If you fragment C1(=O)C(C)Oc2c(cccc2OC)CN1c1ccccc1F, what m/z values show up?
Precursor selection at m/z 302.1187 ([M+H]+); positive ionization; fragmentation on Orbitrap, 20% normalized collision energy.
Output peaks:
strong (>30%): 137.060 302.119
medium (5-30%): 124.056 151.075 166.066
weak (<5%): 138.071 163.075 271.101
